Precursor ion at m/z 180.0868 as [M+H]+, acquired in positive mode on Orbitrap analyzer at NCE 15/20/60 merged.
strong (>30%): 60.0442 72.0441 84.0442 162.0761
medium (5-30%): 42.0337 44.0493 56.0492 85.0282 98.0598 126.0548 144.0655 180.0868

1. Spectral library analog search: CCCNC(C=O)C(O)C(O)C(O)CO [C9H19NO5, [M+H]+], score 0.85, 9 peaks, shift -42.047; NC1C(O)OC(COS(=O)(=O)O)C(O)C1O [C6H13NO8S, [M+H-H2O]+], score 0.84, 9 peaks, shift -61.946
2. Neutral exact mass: 179.0794
3. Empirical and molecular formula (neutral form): C6H13NO5
4. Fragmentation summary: 162.0761 C6H12NO4+; 84.0442 C4H6NO+; 72.0441 C3H6NO+
5. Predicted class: Organooxygen compounds / Carbohydrates and carbohydrate conjugates
6. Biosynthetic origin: Carbohydrates > Aminosugars and aminoglycosides
7. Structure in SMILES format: OCC(O)C(O)C(O)C(N)C=O
8. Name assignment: (2R,3R,4S,5R)-2-amino-3,4,5,6-tetrahydroxyhexanal
9. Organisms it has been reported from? Escherichia coli
